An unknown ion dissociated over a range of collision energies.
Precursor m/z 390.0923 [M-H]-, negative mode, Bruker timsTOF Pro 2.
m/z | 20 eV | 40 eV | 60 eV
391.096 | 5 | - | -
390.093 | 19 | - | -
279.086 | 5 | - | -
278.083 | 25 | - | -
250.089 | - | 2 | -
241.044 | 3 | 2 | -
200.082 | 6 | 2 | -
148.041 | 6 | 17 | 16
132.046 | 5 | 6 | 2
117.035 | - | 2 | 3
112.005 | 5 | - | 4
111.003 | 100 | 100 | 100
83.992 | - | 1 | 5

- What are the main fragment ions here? 278.083 C17H12NO3-; 148.041 C8H6NO2-; 111.003 C4H3N2S-
- Which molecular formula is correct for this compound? C21H17N3O3S
- Which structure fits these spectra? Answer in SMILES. Cc1ccc(NC(=O)c2oc3ccccc3c2CSc2ncccn2)c(O)c1
